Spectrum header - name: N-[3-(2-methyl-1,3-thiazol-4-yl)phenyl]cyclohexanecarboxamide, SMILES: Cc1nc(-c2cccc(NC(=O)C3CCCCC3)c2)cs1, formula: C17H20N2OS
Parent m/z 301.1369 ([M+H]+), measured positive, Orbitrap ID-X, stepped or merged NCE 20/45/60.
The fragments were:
- weak (up to 5%): 117.0569 [C8H7N+] 105.0695 106.0647 [C7H8N+]
- medium (5 to 30%): 55.0539 [C4H7+] 83.0851 [C6H11+] 150.0369
- strong (over 30%): 301.1370 [C17H21N2OS+] 191.0636 [C10H11N2S+]
